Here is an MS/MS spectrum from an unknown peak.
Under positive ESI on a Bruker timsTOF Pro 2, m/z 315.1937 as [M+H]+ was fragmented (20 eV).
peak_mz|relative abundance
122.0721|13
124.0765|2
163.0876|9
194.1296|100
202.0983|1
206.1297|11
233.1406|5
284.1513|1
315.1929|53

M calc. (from [M+H]+): 315.1937 - 1.0073 = 314.1864 Da
Considering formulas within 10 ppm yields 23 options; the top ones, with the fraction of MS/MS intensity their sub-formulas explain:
C13H23FN6O2 -0.7 ppm, 100%
C14H27N4O2P -2.4 ppm, 100%
C16H22N6O +2.9 ppm, 100%
C10H24F2N6O3 -4.4 ppm, 96%
Fragment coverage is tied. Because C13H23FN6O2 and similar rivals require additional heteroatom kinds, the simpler C16H22N6O is chosen (+2.9 ppm; RDBE 9).
The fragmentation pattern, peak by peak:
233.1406 C12H17N4O+, loss of C4H6N2
206.1297 C11H16N3O+, loss of C5H7N3
194.1296 C10H16N3O+, loss of C6H7N3
163.0876 C9H11N2O+, loss of C7H12N4
122.0721 C6H8N3+, loss of C10H15N3O
Structural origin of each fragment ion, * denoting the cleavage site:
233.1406 *C1C(CNc2ncc(C)cn2)CCC(=O)N1C
206.1297 *CC1CCC(=O)N(C)C1c1nccn1C
194.1296 *C1CCC(=O)N(C)C1c1nccn1C
122.0721 *CNc1ncc(C)cn1
Confirmed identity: (5R,6S)-1-methyl-6-(1-methyl-1H-imidazol-2-yl)-5-{[(5-methylpyrimidin-2-yl)amino]methyl}piperidin-2-one, C16H22N6O, Cc1cnc(NCC2CCC(=O)N(C)C2c2nccn2C)nc1
Stereoisomers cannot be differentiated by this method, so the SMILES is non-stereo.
